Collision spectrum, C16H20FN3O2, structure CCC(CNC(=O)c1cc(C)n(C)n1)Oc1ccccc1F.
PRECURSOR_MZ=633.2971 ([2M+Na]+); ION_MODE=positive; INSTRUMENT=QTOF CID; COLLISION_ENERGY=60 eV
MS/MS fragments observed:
123.0558  14 [C6H7N2O+]; 140.0823  3 [C6H10N3O+]; 194.1294  10; 202.0963  31; 216.1109  52 [C10H15N3NaO+]; 328.1427  100 [C16H20FN3NaO2+]
